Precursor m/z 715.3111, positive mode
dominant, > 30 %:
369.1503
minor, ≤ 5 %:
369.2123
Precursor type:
[2M+Na]+
Deduce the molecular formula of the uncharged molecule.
C18H20F2N4O
Annotate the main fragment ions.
369.1503 C18H20F2N4NaO+
Which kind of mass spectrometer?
Bruker timsTOF Pro 2
Energy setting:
stepped 20/40/60 eV
CCS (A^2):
243.9
